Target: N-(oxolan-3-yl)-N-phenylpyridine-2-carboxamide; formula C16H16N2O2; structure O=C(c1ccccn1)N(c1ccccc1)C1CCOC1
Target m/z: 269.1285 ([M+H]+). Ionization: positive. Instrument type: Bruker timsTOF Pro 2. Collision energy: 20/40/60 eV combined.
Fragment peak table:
77.0390 28
78.0344 688
104.0500 24
106.0296 212
118.0657 44
146.0974 229
181.0771 210
199.0875 219
223.0877 34
241.0979 29
269.1289 999
